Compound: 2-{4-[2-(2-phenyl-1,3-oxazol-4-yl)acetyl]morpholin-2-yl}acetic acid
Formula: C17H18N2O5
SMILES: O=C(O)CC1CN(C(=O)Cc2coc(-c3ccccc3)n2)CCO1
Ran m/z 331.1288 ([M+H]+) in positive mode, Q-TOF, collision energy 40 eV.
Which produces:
> 103.055;1.000
> 130.066;0.398
> 158.061;0.387
> 105.034;0.356
> 186.055;0.339
> 128.071;0.293
> 86.060;0.285
> 77.039;0.119
> 85.029;0.117
> 110.061;0.116
> 146.082;0.105
> 100.076;0.104
CCS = 178.5
